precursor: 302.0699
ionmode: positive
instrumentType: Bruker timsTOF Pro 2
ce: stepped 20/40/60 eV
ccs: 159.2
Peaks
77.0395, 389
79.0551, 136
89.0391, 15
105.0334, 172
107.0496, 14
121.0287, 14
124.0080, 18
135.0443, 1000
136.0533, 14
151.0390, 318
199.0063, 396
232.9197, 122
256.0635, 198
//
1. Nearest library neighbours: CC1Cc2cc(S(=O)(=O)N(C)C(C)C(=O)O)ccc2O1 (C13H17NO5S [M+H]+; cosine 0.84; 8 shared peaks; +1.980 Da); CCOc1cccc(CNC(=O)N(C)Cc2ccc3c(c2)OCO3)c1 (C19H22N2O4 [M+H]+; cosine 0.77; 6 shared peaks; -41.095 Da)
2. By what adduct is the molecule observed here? [M+H]+
3. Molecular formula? C12H15NO6S
4. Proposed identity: 2-(N-methyl-6-methyl-1,3-dioxaindane-5-sulfonamido)propanoic acid
5. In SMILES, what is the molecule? Cc1cc2c(cc1S(=O)(=O)N(C)C(C)C(=O)O)OCO2
